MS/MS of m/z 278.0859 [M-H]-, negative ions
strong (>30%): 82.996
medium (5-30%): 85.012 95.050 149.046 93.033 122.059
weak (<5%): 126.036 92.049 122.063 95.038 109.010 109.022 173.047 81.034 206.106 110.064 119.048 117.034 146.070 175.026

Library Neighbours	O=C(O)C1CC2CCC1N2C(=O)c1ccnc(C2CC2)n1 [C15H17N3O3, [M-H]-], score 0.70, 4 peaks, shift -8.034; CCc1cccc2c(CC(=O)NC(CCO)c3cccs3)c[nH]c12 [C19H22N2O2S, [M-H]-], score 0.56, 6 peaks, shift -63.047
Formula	C14H17NO3S
Fragments	149.046 C8H7NO2-; 122.059 C7H8NO-; 95.050 C6H7O-; 93.033 C6H5O-; 92.049 C6H6N-; 85.012 C4H5S-; 82.996 C4H3S-
Smiles	Cc1cc(C(=O)NC(CCO)c2cccs2)c(C)o1
Instrument	Bruker timsTOF Pro 2
Collision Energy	60 eV
Ccs	167.8
